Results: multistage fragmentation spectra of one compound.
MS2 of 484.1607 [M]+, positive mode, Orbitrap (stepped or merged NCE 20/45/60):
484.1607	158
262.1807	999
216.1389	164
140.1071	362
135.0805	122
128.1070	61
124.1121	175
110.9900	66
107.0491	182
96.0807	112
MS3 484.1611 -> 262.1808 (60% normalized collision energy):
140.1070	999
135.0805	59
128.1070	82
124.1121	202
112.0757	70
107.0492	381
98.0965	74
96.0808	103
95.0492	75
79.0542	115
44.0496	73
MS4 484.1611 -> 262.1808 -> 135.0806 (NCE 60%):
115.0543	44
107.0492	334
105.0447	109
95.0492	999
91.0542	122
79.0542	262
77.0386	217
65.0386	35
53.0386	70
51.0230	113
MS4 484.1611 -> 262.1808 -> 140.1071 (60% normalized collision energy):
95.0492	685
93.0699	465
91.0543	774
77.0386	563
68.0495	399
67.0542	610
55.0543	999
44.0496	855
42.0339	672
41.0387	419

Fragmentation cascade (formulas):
C26H30NO4S2+ -(C10H6O2S2)-> C16H24NO2+ -(C7H13NO)-> C9H11O+
C26H30NO4S2+ -(C10H6O2S2)-> C16H24NO2+ -(C8H10O)-> C8H14NO+
FORMULA	C26H30NO4S2+
SMILES	c1csc(C(O)(C(=O)OC2C[N+]3(CCCOc4ccccc4)CCC2CC3)c2cccs2)c1
NAME	Aclidinium
